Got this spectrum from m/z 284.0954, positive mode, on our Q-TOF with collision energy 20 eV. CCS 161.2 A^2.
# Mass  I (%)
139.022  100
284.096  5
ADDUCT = [M+H]+
FORMULA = C13H17NO4S
PRECURSOR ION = C13H18NO4S+
SMILES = Cc1cc(C(=O)N2CCOC(CC(=O)O)C2)c(C)s1
